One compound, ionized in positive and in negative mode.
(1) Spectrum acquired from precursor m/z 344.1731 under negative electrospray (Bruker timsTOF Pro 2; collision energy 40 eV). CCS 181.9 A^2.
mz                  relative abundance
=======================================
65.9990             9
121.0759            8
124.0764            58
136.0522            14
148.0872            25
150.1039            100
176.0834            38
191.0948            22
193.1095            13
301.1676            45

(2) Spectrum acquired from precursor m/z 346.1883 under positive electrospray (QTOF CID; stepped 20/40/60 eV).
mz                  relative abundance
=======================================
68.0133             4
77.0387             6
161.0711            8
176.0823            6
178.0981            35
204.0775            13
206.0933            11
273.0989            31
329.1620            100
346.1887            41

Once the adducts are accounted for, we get 345.1804 from 344.1731 as [M-H]-, 345.1810 from 346.1883 as [M+H]+.
FORMULA	C17H23N5O3
FRAGMENTS	from the [M+H]+ precursor, 329.1620 C17H21N4O3+; 273.0989 C13H13N4O3+; 206.0933 C10H12N3O2+; 204.0775 C10H10N3O2+; 178.0981 C9H12N3O+
NAME	3-{1-[3-(butan-2-yl)-1,2-oxazole-5-carbonyl]piperidin-3-yl}-1H-pyrazole-5-carboxamide
SMILES	CCC(C)c1cc(C(=O)N2CCCC(c3cc(C(N)=O)[nH]n3)C2)on1
